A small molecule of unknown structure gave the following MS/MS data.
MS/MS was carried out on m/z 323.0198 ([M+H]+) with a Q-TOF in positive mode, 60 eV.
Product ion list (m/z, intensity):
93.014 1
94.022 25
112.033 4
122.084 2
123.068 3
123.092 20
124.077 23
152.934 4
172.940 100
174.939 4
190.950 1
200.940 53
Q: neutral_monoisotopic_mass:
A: 322.0117
Q: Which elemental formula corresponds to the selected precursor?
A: C14H13BrFN2O+
Q: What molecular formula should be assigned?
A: C14H12BrFN2O
Q: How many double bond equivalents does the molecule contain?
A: 9
Q: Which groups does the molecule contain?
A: amide, benzene ring, pyridine, aryl fluoride, aryl bromide
Q: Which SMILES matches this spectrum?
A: Cc1cc(NC(=O)c2cc(F)ccc2Br)cc(C)n1
